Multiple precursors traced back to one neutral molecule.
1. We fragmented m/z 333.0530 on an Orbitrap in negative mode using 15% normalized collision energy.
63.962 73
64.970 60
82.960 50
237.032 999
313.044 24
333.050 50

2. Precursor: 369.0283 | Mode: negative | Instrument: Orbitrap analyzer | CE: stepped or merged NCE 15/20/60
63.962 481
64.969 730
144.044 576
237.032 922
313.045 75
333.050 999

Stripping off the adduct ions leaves 334.0603 from 333.0530 as [M-H]-; 334.0589 from 369.0283 as [M+Cl]-.
formula	C13H13F3N2O3S
fragments	from the [M-H]- precursor, 237.032 C8H8F3N2OS-
smiles	O=S(=O)(CCC(F)(F)F)NCc1cncc(-c2ccco2)c1
